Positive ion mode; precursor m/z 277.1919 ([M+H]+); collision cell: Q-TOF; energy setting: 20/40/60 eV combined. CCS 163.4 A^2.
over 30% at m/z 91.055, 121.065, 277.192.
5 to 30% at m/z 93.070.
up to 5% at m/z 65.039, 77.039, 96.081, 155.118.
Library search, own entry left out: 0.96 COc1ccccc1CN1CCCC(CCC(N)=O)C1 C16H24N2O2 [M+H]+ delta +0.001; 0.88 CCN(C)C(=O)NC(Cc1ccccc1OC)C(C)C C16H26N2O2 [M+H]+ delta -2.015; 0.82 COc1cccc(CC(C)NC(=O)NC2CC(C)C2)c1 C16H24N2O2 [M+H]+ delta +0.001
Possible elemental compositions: C13H25FN2O3 (-1.1 ppm), C16H24N2O2 (+3.1 ppm), C15H29ClO2 (-3.6 ppm), C11H25ClN6 (+6.2 ppm), C13H28N2O2S (-9.1 ppm); 8 CHNOPSFCl formulas within 10 ppm
Which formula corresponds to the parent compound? C16H24N2O2
Q: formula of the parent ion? C16H25N2O2+
Which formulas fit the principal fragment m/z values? 155.118 C8H15N2O+, 121.065 C8H9O+, 93.070 C7H9+, 91.055 C7H7+
Any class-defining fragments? 91.055 = benzyl/tropylium, 77.039 = phenyl
Inferred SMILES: COc1ccccc1CN1CCCC(CC(N)=O)CC1
Which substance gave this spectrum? 2-{1-[(2-methoxyphenyl)methyl]azepan-4-yl}acetamide
